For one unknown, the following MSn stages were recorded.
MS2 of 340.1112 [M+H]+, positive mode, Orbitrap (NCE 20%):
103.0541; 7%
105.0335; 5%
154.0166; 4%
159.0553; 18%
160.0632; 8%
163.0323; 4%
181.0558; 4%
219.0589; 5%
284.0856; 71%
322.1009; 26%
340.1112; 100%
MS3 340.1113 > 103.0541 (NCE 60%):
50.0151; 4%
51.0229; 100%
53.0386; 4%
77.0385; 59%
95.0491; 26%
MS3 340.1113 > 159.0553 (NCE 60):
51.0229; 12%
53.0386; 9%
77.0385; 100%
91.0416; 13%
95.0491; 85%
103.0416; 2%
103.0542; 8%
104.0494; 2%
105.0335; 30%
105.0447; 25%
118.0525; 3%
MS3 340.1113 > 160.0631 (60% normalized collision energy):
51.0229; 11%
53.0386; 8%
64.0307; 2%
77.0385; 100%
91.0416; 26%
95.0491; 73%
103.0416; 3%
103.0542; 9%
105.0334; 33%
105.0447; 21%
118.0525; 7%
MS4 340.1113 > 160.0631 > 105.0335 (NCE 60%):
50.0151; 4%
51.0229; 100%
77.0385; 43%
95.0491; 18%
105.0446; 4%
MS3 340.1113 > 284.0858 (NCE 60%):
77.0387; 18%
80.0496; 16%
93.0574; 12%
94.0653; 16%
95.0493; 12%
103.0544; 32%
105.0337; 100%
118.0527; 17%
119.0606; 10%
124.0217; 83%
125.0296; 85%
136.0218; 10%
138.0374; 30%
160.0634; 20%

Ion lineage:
C18H18N3O2S+ -(C9H11NOS)-> C9H7N2O+
C18H18N3O2S+ -(C9H10NOS)-> C9H8N2O+ -(C2H3N2)-> C7H5O+
C18H18N3O2S+ -(C3H4O)-> C15H14N3OS+
{"formula": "C18H17N3O2S", "name": "N-(4-{[(5-PHENYL-1,3,4-OXADIAZOL-2-YL)METHYL]SULFANYL}PHENYL)PROPANAMIDE", "smiles": "CCC(=O)Nc1ccc(SCc2nnc(-c3ccccc3)o2)cc1"}
